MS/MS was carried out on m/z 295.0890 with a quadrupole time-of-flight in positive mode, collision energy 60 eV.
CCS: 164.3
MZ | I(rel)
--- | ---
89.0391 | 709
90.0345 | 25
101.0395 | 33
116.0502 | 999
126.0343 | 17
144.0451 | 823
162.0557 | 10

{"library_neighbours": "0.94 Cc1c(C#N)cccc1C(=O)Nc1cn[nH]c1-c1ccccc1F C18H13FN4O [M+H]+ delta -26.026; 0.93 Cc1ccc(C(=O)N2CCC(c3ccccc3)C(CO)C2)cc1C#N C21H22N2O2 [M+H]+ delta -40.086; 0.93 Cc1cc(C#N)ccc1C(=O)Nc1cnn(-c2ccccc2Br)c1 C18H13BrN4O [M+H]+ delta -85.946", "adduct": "[M+H]+", "neutral_mass": "294.0816", "candidate_formulas": "C14H12F2N2O3 (+0.4 ppm), C12H14F4N2S (+1.2 ppm), C8H18Cl2F2N4O (-2.9 ppm), C11H13F3N2O4 (-3.5 ppm), C12H12ClFN6 (+7.2 ppm); 52 CHNOPSFCl formulas within 10 ppm", "formula": "C14H12F2N2O3", "fragments": "116.0502 C5H7FNO+", "smiles": "O=C(c1cc(=O)c2ccccc2[nH]1)N1CC(O)(C(F)F)C1"}
